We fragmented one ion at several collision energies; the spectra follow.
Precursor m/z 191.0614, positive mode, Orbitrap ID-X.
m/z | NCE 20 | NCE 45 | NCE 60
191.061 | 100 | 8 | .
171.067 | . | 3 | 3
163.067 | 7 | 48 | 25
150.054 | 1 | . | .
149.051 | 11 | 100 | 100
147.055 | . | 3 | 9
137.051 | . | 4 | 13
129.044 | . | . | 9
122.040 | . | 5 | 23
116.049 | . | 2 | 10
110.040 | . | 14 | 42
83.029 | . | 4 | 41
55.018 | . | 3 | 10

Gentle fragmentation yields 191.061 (C10H8FN2O+) as the main ion, while stronger fragmentation makes 149.051 (C8H6FN2+) the main ion.
Q: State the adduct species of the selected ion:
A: [M+H-H2O]+
Q: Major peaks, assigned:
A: 163.067 C9H8FN2+; 149.051 C8H6FN2+; 137.051 C7H6FN2+
Q: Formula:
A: C10H9FN2O2
Q: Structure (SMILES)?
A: O=C(O)CCc1nc2c(F)cccc2[nH]1
